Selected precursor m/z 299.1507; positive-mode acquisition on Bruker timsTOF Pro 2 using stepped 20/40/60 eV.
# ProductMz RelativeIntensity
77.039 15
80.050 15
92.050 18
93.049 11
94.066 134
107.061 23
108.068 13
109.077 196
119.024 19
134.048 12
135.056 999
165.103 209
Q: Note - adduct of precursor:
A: [M+H-NH3]+
Q: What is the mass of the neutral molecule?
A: 315.1695
Q: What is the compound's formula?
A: C16H21N5O2
Q: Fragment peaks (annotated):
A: 165.103 C9H13N2O+, 135.056 C7H7N2O+, 109.077 C6H9N2+, 94.066 C6H8N+
Q: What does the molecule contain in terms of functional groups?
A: amide, methoxy, tertiary amine, pyridine, pyrrolidine, pyrazole
Q: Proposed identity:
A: (3R,4S)-1-[(6-methoxypyridin-3-yl)methyl]-4-(1-methyl-1H-pyrazol-4-yl)pyrrolidine-3-carboxamide
Q: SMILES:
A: COc1ccc(CN2CC(C(N)=O)C(c3cnn(C)c3)C2)cn1
